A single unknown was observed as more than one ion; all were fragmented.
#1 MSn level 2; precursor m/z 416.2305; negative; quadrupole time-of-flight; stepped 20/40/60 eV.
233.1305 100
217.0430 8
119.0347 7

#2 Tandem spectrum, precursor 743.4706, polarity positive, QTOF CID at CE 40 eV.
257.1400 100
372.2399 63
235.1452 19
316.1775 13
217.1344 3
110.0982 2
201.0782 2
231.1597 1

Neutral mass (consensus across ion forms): 371.2323 from 416.2305 as [M+HCOO]-; 371.2317 from 743.4706 as [2M+H]+
What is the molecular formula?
C20H29N5O2
Top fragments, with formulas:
from the [M+HCOO]- precursor, 233.1305 C13H17N2O2-
Canonical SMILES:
CC(C)(C)n1cc(CNc2ccc(C(=O)N3CCC(CO)CC3)cc2)nn1
